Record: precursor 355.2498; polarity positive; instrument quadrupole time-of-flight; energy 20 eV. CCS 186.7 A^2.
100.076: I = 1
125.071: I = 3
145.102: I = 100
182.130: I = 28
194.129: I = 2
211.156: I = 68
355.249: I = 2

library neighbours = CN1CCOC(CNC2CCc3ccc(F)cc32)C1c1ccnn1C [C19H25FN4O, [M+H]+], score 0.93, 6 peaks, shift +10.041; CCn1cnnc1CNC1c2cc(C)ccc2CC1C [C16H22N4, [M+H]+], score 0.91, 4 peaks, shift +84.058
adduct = [M+H]+
neutral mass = 354.2420
formula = C21H30N4O
smiles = Cc1ccc2c(c1)C(NCC1OCCN(C)C1c1ccnn1C)CCC2
